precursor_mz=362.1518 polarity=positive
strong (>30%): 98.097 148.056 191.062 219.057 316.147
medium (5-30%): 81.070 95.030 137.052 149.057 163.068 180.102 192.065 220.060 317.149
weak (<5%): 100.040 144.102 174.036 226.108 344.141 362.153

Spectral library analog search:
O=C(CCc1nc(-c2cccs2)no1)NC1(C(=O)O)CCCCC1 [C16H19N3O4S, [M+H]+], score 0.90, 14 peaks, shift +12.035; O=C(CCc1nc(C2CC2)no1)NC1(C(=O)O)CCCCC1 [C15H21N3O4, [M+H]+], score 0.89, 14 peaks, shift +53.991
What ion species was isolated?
[M+H]+
Anyone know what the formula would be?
C18H20FN3O4
Mass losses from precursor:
CH2O2 (formic acid (or H2O + CO)) to 316.147
Structure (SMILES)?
O=C(CCc1nc(-c2ccc(F)cc2)no1)NC1(C(=O)O)CCCCC1
Which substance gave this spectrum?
1-{3-[3-(4-fluorophenyl)-1,2,4-oxadiazol-5-yl]propanamido}cyclohexane-1-carboxylic acid
Instrument:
Bruker timsTOF Pro 2
Energy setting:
stepped 20/40/60 eV
Collision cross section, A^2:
184.8
